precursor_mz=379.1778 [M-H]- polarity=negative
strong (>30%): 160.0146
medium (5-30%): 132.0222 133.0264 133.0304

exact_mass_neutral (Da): 380.1848
Assigned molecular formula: C21H24N4O3
Formula, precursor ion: C21H23N4O3-
Peak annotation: 160.0146 C7H2N3O2-; 133.0264 C6H3N3O-; 132.0222 C6H2N3O-
Detected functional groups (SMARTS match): amide; benzene ring; pyridine
Identify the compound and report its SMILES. c1nc2onc(C)c2cc1NC(=O)C(CC(C)C)NC(=O)c1ccccc1C
MS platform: Bruker timsTOF Pro 2
Collision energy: 60 eV
CCS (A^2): 218.4
